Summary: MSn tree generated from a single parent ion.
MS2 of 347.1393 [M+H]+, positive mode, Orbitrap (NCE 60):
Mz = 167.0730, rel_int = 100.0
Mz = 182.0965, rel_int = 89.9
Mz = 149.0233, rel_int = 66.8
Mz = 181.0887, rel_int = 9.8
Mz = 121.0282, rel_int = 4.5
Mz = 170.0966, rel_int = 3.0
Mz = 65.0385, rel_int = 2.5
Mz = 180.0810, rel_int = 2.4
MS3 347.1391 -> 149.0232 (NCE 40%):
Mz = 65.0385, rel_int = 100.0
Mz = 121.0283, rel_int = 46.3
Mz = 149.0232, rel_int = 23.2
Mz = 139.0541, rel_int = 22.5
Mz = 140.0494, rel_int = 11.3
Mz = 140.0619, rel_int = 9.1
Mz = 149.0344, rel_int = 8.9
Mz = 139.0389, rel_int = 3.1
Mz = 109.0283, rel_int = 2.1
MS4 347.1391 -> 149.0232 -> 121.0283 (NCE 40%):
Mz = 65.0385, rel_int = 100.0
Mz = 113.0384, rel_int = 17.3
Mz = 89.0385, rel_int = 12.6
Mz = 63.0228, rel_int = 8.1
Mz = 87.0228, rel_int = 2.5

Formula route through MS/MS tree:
C21H19N2O3+ -(C13H14N2)-> C8H5O3+ -(CO)-> C7H5O2+
So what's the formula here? C21H18N2O3. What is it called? N-{[2-(3-METHYLPHENYL)PYRIDIN-3-YL]METHYL}-2H-1,3-BENZODIOXOLE-5-CARBOXAMIDE. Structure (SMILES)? Cc1cccc(-c2ncccc2CNC(=O)c2ccc3c(c2)OCO3)c1.
